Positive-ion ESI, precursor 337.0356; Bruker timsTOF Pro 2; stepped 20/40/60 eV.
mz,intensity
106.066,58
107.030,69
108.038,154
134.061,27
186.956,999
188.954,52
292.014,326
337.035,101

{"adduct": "[M+H]+", "formula": "C15H14BrFN2O", "smiles": "NC(=O)C(NCc1ccc(F)cc1Br)c1ccccc1"}
